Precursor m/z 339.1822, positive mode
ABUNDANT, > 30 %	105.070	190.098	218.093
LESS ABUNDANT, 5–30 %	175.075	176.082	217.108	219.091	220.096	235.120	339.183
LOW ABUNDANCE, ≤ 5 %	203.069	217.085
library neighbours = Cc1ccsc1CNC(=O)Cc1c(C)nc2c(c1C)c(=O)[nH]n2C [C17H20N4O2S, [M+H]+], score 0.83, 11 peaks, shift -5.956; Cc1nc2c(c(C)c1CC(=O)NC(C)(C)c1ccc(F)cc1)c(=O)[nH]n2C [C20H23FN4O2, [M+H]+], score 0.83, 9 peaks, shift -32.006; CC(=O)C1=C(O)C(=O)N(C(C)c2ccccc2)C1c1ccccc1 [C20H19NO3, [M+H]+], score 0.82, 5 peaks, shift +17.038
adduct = [M+H]+
neutral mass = 338.1743
formula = C19H22N4O2
precursor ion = C19H23N4O2+
fragments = 235.120 C11H15N4O2+, 220.096 C10H12N4O2+, 218.093 C11H12N3O2+, 217.108 C11H13N4O+, 203.069 C10H9N3O2+, 190.098 C10H12N3O+, 176.082 C9H10N3O+, 105.070 C8H9+
rdbe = 11
smiles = Cc1nc2c(c(C)c1CC(=O)NC(C)c1ccccc1)c(=O)[nH]n2C
instrument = Bruker timsTOF Pro 2
collision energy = 40 eV
ccs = 186.4
